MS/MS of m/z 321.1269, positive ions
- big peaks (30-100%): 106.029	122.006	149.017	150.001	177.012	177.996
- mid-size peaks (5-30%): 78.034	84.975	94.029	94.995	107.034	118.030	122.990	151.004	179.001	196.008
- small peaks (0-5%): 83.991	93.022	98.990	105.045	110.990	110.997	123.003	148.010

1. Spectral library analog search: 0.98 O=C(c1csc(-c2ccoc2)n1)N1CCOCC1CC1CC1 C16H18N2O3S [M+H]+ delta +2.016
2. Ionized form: [M+H]+
3. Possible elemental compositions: C16H20N2O3S (+0.5 ppm), C13H19ClF2N4O (-6.0 ppm), C9H20F3N4O3P (-9.0 ppm); 55 CHNOPSFCl formulas within 10 ppm
4. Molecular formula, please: C16H20N2O3S
5. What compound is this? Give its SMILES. CC(C)CC1COCCN1C(=O)c1csc(-c2ccoc2)n1
6. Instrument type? Bruker timsTOF Pro 2
7. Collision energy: 60 eV
8. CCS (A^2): 174.5
